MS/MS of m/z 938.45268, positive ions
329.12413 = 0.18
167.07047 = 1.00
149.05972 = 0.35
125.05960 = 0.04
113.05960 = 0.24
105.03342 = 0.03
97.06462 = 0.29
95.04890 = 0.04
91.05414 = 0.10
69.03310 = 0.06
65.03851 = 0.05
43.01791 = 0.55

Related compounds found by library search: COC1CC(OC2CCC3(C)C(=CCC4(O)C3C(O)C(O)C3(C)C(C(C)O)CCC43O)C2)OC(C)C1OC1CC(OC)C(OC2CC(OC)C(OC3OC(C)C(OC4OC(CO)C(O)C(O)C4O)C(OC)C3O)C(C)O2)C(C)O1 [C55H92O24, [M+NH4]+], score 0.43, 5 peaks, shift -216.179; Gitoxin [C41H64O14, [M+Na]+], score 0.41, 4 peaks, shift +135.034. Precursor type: [M+NH4]+. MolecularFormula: C50H64O16. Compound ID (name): Deschlorothricin. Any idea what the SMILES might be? COc1cccc(C)c1C(=O)OC1CC(OC2C(O)CC(OC3CCCC4C3C=CC3CCCCC=CC5C=C(C(=O)O)C(C)CC56OC(=O)C(=C6O)OC(=O)C34C)OC2C)OC(C)C1O. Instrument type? Orbitrap ID-X, MSn scans merged into one pseudo-MS2. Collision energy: merged NCE 15/20/40/60.
